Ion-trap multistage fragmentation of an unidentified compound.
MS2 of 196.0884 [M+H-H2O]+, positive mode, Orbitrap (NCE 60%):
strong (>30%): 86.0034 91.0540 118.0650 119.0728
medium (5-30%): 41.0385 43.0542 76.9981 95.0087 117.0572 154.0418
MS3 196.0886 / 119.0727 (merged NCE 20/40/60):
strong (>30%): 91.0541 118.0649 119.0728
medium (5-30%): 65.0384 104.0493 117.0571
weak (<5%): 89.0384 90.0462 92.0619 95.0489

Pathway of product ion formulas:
C11H15ClN+, minus C3H6Cl gives C8H9N+
Question: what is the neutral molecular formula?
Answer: C11H16ClNO
Question: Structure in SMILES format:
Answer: CC(C)NCC(O)c1ccccc1Cl
Question: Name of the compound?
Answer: Clorprenaline
